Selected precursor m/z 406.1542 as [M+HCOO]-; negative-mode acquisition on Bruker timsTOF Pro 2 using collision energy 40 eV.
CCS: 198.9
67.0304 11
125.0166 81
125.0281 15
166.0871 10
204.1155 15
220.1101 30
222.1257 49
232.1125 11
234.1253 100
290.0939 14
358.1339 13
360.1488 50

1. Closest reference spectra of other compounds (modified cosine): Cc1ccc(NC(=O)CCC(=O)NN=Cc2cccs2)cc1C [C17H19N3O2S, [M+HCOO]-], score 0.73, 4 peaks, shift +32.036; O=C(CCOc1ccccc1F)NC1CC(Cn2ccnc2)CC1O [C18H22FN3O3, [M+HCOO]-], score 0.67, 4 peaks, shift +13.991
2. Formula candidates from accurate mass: C19H24ClN3O2 (+0.8 ppm), C11H22F3N5O5 (-3.6 ppm), C14H26F3NO4S (+7.0 ppm); 66 CHNOPSFCl formulas within 10 ppm
3. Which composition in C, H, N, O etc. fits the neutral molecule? C19H24ClN3O2
4. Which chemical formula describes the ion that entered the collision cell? C20H25ClN3O4-
5. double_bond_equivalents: 9
6. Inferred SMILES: O=C(CCCc1ccccc1Cl)NC1CC(Cn2cccn2)CC1O
